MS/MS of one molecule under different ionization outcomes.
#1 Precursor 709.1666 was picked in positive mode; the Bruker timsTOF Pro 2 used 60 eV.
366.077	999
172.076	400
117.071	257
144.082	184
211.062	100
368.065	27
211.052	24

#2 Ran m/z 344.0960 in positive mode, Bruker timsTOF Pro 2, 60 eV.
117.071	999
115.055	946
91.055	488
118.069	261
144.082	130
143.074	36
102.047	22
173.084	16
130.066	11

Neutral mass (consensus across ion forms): 343.0887 from 709.1666 as [2M+Na]+, 343.0887 from 344.0960 as [M+H]+
formula: C18H17NO4S
fragments: from the [M+H]+ precursor, 144.082 C10H10N+; 143.074 C10H9N+; 91.055 C7H7+
smiles: COc1cccc(S(=O)(=O)Cc2coc(-c3ccc(C)cc3)n2)c1
